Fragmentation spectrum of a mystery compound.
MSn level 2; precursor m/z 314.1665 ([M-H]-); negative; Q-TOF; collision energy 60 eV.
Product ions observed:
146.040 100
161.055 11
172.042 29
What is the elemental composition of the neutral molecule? C18H22FN3O. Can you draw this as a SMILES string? CN(C(=O)CNc1ccnc2cc(F)ccc12)C1CCCCC1.
